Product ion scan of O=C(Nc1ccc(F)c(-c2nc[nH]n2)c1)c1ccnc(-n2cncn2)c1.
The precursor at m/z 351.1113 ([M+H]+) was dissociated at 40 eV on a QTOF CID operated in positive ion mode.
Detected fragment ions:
intense, >30%: [324.101]
moderate, 5-30%: [118.040 119.048 145.052 146.035 205.052 [C9H6FN4O+] 220.051 240.057 255.068 262.073 [C14H8N5O+] 264.069 [C14H7FN5+] 265.077 282.079 [C14H9FN5O+] 296.096 309.090]
faint, <5%: [91.029 [C5H3N2+]]
